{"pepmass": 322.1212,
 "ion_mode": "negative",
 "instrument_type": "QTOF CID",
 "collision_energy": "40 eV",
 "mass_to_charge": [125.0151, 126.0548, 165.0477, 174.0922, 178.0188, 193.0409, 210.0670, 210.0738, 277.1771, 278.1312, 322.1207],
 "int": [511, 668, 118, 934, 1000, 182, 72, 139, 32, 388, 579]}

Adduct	[M-H]-
Formula	C17H22ClNO3
Fragments	278.1312 C16H21ClNO-, 178.0188 C10H7ClO-, 174.0922 C11H12NO-, 126.0548 C6H8NO2-, 125.0151 C7H6Cl-
Groups	carboxylic acid; amide; benzene ring; piperidine; aryl chloride
Smiles	CC(C)(Cc1cccc(Cl)c1)C(=O)N1CCC(C(=O)O)CC1
